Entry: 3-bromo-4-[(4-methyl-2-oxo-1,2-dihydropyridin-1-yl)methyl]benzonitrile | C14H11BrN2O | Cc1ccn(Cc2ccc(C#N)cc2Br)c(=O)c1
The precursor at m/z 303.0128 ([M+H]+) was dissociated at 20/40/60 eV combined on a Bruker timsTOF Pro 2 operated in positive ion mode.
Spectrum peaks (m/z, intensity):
**dominant [30-100%]** 115.0425 [C8H5N+] 193.9610 [C8H5BrN+] 303.0130 [C14H12BrN2O+]
**intermediate [5-30%]** 88.0313 114.0347 [C8H4N+]
**minor [0-5%]** 166.9500 [C7H4Br+]
Collision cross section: 161.5
